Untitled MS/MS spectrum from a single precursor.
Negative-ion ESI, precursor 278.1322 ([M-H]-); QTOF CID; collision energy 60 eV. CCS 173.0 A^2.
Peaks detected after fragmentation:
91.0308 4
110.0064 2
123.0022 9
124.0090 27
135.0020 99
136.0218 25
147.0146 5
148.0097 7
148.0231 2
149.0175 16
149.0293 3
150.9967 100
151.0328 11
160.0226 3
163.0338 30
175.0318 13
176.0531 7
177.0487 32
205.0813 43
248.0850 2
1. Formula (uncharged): C14H21N3OS
2. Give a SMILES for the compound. CCSc1ccc(NC(=O)N2CCCCCC2)cn1
